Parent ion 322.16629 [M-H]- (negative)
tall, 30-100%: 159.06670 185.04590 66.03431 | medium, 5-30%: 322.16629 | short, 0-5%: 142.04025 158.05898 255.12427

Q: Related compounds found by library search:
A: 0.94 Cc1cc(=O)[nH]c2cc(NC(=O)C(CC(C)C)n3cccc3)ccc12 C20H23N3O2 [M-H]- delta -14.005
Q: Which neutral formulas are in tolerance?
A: C10H25N7O3S (-1.2 ppm), C18H29NS2 (-1.8 ppm), C18H21N5O (-3.2 ppm), C12H26ClN5O3 (+3.6 ppm); 11 CHNOPSFCl formulas within 5 ppm
Q: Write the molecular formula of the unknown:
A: C18H21N5O
Q: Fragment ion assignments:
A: 185.04590 C9H5N4O-, 159.06670 C8H7N4-, 66.03431 C4H4N-
Q: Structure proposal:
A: CC(C)CC(C(=O)Nc1cccc(-c2ncn[nH]2)c1)n1cccc1
Q: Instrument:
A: Orbitrap ID-X
Q: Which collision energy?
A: NCE 45
